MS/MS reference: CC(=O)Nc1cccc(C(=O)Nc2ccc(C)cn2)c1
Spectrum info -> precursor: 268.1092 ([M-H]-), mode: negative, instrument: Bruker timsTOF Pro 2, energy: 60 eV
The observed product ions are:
over 30% at m/z 92.050; 107.062.
5 to 30% at m/z 90.034; 116.052.
up to 5% at m/z 134.063.
CCS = 170.1
